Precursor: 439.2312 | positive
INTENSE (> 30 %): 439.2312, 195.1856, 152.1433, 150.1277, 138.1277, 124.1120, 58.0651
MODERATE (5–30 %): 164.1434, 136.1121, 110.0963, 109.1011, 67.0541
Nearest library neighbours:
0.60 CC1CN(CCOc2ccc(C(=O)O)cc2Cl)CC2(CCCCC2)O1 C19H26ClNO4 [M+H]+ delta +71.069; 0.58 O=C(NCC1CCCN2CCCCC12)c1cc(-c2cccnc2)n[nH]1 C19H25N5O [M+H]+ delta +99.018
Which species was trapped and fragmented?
[M+H]+
What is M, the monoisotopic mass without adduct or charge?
438.2243
Give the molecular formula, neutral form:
C22H29F3N4O2
Major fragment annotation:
195.1856 C12H23N2+; 152.1433 C10H18N+; 150.1277 C10H16N+
Give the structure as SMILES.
CC(C(=O)N1CC(=O)Nc2cc(C(F)(F)F)ccc21)N1CCCC2(CCN(C)CC2)C1
Instrument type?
Orbitrap ID-X, MSn scans merged into one pseudo-MS2
CE:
NCE 20/40/45/60 merged
